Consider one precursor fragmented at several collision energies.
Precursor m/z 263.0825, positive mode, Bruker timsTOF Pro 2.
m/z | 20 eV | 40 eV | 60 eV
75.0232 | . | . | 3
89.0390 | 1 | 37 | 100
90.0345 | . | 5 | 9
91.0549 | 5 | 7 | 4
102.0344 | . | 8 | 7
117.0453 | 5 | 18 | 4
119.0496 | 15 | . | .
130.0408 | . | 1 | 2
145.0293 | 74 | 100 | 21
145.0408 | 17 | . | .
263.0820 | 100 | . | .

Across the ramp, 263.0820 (C16H11N2O2+) is the base peak at the low end and 89.0390 (C7H5+) at the high end.
Identify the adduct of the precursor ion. [M+H]+
MS2 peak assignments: 145.0408 C8H5N2O+, 145.0293 C9H5O2+, 119.0496 C8H7O+, 117.0453 C7H5N2+, 89.0390 C7H5+
Molecular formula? C16H10N2O2
Assigned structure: N#Cc1cccc(NC(=O)c2cc3ccccc3o2)c1
